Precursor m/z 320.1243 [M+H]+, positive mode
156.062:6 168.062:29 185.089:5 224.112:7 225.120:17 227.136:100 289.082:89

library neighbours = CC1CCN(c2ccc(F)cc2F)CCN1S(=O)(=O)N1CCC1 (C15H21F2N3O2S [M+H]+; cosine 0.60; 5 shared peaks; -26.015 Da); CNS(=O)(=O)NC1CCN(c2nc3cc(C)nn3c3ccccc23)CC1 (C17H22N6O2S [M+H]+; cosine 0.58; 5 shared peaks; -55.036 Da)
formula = C13H19F2N3O2S
smiles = CNS(=O)(=O)N1CCN(c2ccc(F)cc2F)CCC1C
instrument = Bruker timsTOF Pro 2
collision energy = 20 eV
ccs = 162.5
